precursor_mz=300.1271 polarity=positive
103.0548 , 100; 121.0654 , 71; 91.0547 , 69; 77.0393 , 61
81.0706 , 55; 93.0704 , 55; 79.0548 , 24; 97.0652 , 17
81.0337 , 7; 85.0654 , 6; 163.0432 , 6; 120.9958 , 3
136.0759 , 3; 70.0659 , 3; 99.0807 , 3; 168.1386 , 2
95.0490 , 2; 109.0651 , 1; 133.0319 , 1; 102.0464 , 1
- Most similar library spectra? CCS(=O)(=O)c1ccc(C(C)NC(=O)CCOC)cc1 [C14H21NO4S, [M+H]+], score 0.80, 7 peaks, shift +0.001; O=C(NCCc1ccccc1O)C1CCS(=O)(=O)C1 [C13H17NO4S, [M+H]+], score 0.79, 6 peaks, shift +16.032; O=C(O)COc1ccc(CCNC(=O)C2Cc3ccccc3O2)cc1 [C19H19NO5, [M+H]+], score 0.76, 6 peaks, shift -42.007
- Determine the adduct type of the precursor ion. [M+H]+
- Molecular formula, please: C14H21NO4S
- Main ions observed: 121.0654 C8H9O+; 103.0548 C8H7+; 91.0547 C7H7+; 81.0706 C6H9+; 77.0393 C6H5+
- Substructure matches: sulfonamide; pyrrolidine; furan
- Annotated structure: O=S(=O)(CC1CCCCO1)N1CCCC1c1ccco1
- Can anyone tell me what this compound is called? 2-(furan-2-yl)-1-[(oxan-2-yl)methanesulfonyl]pyrrolidine
- Instrument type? Bruker timsTOF Pro 2
- CE: 40 eV
- CCS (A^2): 157.8
